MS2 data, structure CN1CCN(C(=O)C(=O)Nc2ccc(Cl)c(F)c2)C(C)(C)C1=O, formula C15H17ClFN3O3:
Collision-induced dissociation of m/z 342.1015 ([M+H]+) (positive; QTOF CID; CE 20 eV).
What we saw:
256.066/1000 "C11H12ClFN3O+";
342.102/375 "C15H18ClFN3O3+";
126.091/85 "C7H12NO+";
69.034/60 "C4H5O+";
314.107/50 "C14H18ClFN3O2+";
243.033/49 "C10H9ClFN2O2+";
232.134/46;
169.098/46 "C8H13N2O2+";
257.049/41 "C11H11ClFN2O2+";
272.061/38 "C11H12ClFN3O2+"
